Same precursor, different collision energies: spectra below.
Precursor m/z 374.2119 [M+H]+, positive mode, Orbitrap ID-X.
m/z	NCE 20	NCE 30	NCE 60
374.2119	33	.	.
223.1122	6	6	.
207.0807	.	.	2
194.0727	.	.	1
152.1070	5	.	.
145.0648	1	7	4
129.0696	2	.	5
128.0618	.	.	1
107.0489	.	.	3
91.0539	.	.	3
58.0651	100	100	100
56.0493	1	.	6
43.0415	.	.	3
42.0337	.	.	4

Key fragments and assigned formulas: 58.0651 C3H8N+. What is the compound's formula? C25H27NO2. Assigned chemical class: Stilbenes. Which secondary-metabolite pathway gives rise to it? Shikimates and Phenylpropanoids; Flavonoids. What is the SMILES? CCC(=C(c1ccc(O)cc1)c1ccc(OCCNC)cc1)c1ccccc1. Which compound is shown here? Endoxifen.
